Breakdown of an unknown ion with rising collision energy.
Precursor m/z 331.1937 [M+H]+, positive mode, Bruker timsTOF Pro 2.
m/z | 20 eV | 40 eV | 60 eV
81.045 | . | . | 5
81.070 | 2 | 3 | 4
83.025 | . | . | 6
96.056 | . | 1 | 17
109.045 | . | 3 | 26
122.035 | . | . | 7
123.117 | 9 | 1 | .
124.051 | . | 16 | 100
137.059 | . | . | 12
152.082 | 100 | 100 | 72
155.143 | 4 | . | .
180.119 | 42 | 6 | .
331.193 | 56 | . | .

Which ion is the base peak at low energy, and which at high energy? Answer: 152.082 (C7H10N3O+) and 124.051 (C5H6N3O+), respectively.
Question: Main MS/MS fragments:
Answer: 180.119 C11H15FN+, 152.082 C7H10N3O+, 137.059 C6H7N3O+, 124.051 C5H6N3O+, 109.045 C7H6F+, 96.056 C4H6N3+
Question: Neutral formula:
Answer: C18H23FN4O
Question: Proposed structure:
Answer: CCc1cc(NC(=O)N2CCC(Cc3ccc(F)cc3)C2)n(C)n1
